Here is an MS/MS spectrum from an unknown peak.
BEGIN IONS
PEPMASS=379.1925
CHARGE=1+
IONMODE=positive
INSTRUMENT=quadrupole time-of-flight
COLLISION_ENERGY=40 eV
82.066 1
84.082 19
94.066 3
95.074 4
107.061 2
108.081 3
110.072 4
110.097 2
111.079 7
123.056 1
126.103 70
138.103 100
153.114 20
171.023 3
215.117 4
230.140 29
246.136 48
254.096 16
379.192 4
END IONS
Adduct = [M+H]+
Formula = C17H26N6O2S
Groups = sulfonamide; pyridine; piperidine
Smiles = CC(C)c1nnc(CNc2ccc(S(=O)(=O)N3CCCCC3)cn2)n1C
